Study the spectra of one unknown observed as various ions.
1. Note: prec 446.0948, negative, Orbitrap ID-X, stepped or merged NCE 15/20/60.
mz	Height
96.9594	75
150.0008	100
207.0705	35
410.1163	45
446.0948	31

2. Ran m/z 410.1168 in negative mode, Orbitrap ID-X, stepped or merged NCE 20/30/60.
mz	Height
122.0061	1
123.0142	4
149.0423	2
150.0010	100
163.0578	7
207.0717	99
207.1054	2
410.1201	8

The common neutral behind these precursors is 411.1254 from 446.0948 as [M+Cl]-, 411.1241 from 410.1168 as [M-H]-.
- Formula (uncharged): C21H21N3O4S
- Formula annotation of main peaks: from the [M+Cl]- precursor, 410.1163 C21H20N3O4S-; 150.0008 C7H4NOS-; 96.9594 HO4S-
- Which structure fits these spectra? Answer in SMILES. c1cc(NC(=O)CCCC)ccc1SCc1nnc(-c2ccc3c(c2)OCO3)o1
- Name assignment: N-[4-({[5-(2H-1,3-BENZODIOXOL-5-YL)-1,3,4-OXADIAZOL-2-YL]METHYL}SULFANYL)PHENYL]PENTANAMIDE
